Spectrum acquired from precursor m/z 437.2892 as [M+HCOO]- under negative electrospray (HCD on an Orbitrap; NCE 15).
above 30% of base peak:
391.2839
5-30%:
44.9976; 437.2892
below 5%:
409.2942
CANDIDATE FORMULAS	C20H44N2OS2 (+3.8 ppm), C24H40O4 (-4.2 ppm), C25H38F2O (+4.9 ppm); 11 CHNOPSFCl formulas within 5 ppm
FORMULA	C24H40O4
FRAGMENTS	391.2839 C24H39O4-, 44.9976 CHO2-
SMILES	CC(CCC(=O)O)C1CCC2C3C(O)CC4CC(O)CCC4(C)C3CCC12C
REPORTED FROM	Homo sapiens
